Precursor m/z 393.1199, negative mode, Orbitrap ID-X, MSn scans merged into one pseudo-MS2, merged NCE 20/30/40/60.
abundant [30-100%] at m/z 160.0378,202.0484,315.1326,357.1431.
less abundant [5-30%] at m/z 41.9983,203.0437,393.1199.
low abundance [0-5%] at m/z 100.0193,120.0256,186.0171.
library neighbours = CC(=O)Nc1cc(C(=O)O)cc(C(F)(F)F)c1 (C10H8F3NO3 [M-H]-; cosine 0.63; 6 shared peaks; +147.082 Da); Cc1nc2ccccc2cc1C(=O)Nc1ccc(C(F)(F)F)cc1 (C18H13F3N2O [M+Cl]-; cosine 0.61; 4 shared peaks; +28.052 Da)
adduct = [M+Cl]-
neutral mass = 358.1504
formula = C17H21F3N2O3
fragments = 357.1431 C17H20F3N2O3-; 202.0484 C9H7F3NO-; 160.0378 C7H5F3N-
diagnostic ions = 41.9983 = cyanate
groups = amide, alcohol, benzene ring, trifluoromethyl
smiles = CC(=O)Nc1cc(C(=O)NC2CCC(CO)CC2)cc(C(F)(F)F)c1
